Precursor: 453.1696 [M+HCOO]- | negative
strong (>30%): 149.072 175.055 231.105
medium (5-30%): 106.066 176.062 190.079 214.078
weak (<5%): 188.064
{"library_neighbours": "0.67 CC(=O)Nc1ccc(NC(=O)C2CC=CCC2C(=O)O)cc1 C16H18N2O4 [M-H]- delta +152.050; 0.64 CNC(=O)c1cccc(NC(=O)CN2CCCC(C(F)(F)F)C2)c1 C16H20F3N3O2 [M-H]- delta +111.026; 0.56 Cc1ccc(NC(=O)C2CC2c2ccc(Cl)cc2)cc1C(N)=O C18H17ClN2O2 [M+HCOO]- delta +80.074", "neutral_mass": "408.1710", "candidate_formulas": "C21H21FN6O2 (+1.0 ppm), C12H30ClFN6O4S (-1.9 ppm), C21H30ClN2O2P (-4.8 ppm), C20H28F4O2S (-7.9 ppm); 137 CHNOPSFCl formulas within 10 ppm", "formula": "C21H21FN6O2", "groups": "amide; urea; benzene ring; aryl fluoride", "smiles": "Cc1ccc(NC(=O)NC2CCc3nnc(-c4ccc(F)cc4)n3C2)cc1C(N)=O", "instrument": "Bruker timsTOF Pro 2", "collision_energy": "60 eV", "ccs": "215.2"}
